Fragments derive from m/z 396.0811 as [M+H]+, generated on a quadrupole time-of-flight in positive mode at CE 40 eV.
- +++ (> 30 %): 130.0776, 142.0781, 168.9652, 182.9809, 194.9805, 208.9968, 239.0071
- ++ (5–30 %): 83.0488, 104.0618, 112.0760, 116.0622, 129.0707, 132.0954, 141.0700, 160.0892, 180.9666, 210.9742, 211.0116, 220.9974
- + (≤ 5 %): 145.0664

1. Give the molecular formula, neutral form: C18H22BrNO4
2. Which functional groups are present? carboxylic acid, amide, benzene ring, pyrrolidine, aryl bromide
3. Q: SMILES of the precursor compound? CC1(C(=O)O)CCN(C(=O)C2(c3cccc(Br)c3)CCOCC2)C1
